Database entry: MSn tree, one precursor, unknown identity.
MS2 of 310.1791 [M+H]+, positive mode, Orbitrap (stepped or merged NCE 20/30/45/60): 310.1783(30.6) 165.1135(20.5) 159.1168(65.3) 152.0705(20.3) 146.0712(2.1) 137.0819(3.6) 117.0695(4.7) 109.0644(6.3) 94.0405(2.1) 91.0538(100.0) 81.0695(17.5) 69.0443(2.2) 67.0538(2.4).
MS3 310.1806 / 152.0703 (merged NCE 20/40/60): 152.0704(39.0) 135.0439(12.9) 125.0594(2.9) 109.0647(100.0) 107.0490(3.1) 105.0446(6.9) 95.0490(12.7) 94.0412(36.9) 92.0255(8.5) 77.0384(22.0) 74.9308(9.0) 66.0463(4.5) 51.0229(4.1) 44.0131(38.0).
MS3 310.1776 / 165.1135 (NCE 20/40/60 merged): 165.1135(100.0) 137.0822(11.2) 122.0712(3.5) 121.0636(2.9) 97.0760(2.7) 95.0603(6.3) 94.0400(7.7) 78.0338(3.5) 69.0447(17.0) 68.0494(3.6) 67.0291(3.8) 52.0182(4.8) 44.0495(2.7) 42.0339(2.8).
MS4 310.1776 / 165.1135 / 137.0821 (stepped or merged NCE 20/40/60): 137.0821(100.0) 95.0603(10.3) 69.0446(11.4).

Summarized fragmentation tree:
C20H24NO2+, minus C12H14 gives C8H10NO2+
C20H24NO2+, minus C10H9O gives C10H15NO+
Chemical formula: C20H23NO2. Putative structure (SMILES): COc1cccc(C(=O)NC(c2ccccc2)C2CCCC2)c1. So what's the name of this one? N-[cyclopentyl(phenyl)methyl]-3-methoxybenzamide.
